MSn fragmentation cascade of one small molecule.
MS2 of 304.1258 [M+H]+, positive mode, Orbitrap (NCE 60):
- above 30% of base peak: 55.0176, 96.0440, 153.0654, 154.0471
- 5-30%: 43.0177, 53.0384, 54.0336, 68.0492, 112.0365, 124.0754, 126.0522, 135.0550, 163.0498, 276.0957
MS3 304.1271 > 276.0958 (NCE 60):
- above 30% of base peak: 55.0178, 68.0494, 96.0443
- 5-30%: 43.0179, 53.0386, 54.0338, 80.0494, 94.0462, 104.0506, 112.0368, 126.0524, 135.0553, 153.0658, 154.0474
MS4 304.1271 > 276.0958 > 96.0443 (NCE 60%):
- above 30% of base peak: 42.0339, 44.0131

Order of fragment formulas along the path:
C13H17F3N3O2+ -(C2H4)-> C11H13F3N3O2+
Formula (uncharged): C13H16F3N3O2. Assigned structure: CN(CC(F)(F)F)C(=O)Cn1cnc(C2CCC2)cc1=O.
